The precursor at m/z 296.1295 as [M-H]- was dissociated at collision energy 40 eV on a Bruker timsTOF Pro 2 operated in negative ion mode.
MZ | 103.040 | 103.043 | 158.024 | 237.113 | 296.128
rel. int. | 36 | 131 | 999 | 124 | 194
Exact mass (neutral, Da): 297.1365
Which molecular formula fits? C18H19NO3
Give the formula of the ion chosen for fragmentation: C18H18NO3-
What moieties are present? ester, amide, methoxy, benzene ring
Candidate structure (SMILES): COC(=O)Cc1ccc(NC(=O)c2cc(C)cc(C)c2)cc1
Identity: methyl 2-[4-(3,5-dimethylbenzamido)phenyl]acetate
